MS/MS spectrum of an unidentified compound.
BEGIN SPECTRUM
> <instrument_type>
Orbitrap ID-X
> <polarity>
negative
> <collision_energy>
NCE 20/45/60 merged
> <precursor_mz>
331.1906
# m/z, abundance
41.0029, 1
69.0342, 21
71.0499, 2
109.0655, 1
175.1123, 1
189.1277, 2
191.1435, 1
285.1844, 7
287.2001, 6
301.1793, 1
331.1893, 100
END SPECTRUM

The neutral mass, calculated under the [M-H]- assumption, is 331.1906 + 1.0073 = 332.1979 Da.
Note: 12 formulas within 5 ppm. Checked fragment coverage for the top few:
C14H29N4O3P +0.4 ppm, 100%
C20H28O4 -2.7 ppm, 100%
C13H28N6O2S -4.7 ppm, 100%
Result: C20H28O4 (-2.7 ppm, RDBE 7). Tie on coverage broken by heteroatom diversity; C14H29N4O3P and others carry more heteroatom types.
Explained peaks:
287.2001 C19H27O2-, loss of carbon dioxide (CO2)
285.1844 C19H25O2-, loss of formic acid (or H2O + CO) (CH2O2)
69.0342 C4H5O-, loss of C16H22O3
Which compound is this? 5-[2-(FURAN-3-YL)ETHYL]-8-HYDROXY-5,6,8A-TRIMETHYL-3,4,4A,6,7,8-HEXAHYDRONAPHTHALENE-1-CARBOXYLIC ACID, C20H28O4, SMILES CC1CC(O)C2(C)C(C(=O)O)=CCCC2C1(C)CCc1ccoc1.
Be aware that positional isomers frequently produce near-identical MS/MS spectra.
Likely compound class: Lipids and lipid-like molecules > Prenol lipids > Diterpenoids
Known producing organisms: Duranta erecta, Dodonaea viscosa
